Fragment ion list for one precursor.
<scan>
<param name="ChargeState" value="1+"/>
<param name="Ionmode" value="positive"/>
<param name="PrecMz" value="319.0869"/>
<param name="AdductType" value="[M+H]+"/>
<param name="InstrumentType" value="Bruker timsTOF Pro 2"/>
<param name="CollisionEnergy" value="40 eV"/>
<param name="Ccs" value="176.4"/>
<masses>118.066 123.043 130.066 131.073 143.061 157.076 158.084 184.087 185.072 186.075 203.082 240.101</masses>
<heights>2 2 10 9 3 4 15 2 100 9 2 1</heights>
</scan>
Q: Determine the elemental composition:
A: C14H14N4O3S
Q: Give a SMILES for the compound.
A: c1cc(C)ccc1-c1cc(-c2nc(CS(C)(=O)=O)no2)[nH]n1
